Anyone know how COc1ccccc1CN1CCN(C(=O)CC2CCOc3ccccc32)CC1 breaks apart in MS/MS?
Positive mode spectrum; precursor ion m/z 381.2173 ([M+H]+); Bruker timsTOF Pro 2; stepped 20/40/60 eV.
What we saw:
> 30 %: m/z 91.055 / 121.065 / 381.218
5–30 %: m/z 93.070
≤ 5 %: m/z 87.092 / 273.160
CCS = 188.7
